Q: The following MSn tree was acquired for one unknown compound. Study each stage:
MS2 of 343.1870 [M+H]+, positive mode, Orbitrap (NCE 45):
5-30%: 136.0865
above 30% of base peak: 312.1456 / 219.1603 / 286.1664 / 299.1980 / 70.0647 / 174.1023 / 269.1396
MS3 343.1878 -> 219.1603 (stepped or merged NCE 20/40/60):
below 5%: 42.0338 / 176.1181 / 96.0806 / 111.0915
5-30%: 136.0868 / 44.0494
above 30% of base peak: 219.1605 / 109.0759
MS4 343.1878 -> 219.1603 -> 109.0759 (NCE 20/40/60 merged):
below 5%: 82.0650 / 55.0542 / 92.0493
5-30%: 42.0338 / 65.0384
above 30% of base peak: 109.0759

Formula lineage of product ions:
C17H23N6O2+ -(C5H4N2O2)-> C12H19N4+ -(C6H10N2)-> C6H9N2+
Molecular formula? C17H22N6O2
Annotated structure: Cc1ncnc(N2CC3CN(c4cc(=O)n(C)c(=O)[nH]4)CC3C2)c1C
